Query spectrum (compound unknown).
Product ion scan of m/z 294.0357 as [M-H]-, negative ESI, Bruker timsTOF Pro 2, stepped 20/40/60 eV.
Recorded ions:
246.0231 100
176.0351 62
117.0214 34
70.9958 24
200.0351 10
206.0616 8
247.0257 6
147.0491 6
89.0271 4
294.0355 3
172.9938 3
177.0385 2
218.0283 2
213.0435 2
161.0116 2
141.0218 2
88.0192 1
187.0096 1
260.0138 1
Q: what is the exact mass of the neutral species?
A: 295.0427
Q: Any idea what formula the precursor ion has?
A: C12H9FN3O3S-
Q: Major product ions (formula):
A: 176.0351 C9H6NO3-, 117.0214 C7H3NO-, 89.0271 C6H3N-
Q: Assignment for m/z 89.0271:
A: C6H3N-
Q: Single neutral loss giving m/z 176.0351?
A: C3H3FN2S
Q: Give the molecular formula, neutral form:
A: C12H10FN3O3S
Q: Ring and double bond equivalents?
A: 9
Q: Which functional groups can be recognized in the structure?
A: ester; amide; methoxy; benzene ring; aryl fluoride
Q: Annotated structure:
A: COC(=O)c1ccc(F)c(NC(=O)c2snnc2C)c1
